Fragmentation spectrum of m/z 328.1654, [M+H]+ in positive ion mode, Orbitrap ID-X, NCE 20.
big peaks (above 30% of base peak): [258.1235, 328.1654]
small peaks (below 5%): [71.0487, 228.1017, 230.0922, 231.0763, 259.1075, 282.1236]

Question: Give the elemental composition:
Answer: C18H21N3O3
Question: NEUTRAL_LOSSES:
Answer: C2H6O (ethanol) to 282.1236
Question: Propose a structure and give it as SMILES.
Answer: CCOC(=O)c1c(C)nc(-c2ccccc2)nc1NC(=O)C(C)C
